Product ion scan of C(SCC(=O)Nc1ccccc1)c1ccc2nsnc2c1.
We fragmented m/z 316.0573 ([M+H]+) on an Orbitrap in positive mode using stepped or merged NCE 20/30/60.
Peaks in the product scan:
94.065 33
105.044 6
106.065 3
122.005 12
127.032 3
149.016 100
155.027 5
178.078 5
179.085 8
195.004 6
222.999 5
242.074 8
316.057 4
